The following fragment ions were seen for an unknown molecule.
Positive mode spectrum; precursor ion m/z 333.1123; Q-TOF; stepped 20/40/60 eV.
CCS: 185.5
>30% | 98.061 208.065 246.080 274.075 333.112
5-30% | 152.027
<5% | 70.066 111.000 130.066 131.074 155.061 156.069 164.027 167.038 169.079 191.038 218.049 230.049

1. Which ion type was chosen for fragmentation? [M+H]+
2. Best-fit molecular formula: C16H17ClN4O2
3. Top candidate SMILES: Cc1cc(NC(=O)C2CCC(=O)N2C)nn1-c1cccc(Cl)c1
